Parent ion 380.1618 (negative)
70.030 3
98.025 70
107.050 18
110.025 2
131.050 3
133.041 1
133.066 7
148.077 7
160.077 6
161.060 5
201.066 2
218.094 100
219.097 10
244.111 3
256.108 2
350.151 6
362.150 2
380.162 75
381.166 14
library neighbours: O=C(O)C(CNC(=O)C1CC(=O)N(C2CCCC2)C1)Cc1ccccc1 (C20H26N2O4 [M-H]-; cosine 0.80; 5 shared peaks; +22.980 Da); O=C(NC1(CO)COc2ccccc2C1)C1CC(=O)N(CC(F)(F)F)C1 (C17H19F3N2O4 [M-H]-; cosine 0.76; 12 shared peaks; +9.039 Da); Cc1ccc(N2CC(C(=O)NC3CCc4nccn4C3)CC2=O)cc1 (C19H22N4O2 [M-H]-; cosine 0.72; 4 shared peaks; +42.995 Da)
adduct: [M-H]-
neutral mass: 381.1689
candidate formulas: C21H23N3O4 (+0.6 ppm), C10H25F2N5O8 (+5.1 ppm), C11H26F3N5O4S (+8.7 ppm); 79 CHNOPSFCl formulas within 10 ppm
formula: C21H23N3O4
fragments: 350.151 C20H20N3O3-, 218.094 C11H12N3O2-, 161.060 C10H9O2-, 160.077 C10H10NO-, 148.077 C9H10NO-, 133.066 C9H9O-, 107.050 C7H7O-, 98.025 C4H4NO2-
neutral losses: CH2O (formaldehyde) to 350.151
groups: amide; lactam; alcohol; benzene ring; pyridine
smiles: O=C(NC1(CO)COc2ccccc2C1)C1CC(=O)N(Cc2ccccn2)C1
instrument: Bruker timsTOF Pro 2
collision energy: stepped 20/40/60 eV
ccs: 192.9
